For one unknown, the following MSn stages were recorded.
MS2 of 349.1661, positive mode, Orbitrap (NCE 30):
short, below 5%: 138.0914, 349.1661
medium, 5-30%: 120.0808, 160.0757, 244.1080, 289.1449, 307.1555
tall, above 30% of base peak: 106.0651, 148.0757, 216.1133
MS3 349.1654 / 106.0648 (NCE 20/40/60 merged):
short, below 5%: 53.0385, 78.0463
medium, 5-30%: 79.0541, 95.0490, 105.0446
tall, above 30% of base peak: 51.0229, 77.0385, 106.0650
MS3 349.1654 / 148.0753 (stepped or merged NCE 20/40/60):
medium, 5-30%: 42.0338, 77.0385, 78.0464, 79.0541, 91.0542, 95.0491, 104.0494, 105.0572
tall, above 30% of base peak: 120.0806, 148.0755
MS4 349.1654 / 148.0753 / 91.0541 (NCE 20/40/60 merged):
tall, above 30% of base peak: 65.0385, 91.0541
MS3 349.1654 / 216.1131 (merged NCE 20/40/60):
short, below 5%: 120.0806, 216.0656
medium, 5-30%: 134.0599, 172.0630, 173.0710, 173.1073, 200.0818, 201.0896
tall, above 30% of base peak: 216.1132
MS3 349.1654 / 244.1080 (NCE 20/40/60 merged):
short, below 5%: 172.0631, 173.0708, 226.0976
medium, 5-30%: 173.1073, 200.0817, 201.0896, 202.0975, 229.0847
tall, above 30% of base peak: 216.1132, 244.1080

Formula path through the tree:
C20H21N4O2+, minus C13H13N3O2 gives C7H8N+
C20H21N4O2+, minus C11H11N3O gives C9H10NO+, minus C2H3NO gives C7H7+
C20H21N4O2+, minus C8H7NO gives C12H14N3O+
C20H21N4O2+, minus C7H7N gives C13H14N3O2+
Fragmented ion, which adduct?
[M+H]+
Elemental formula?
C20H20N4O2
Can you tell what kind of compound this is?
Phenylpyrrolidines
Top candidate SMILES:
CN(C)c1cccc(-c2nc(C3CC(=O)N(c4ccccc4)C3)no2)c1
Identity:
4-{5-[3-(dimethylamino)phenyl]-1,2,4-oxadiazol-3-yl}-1-phenylpyrrolidin-2-one
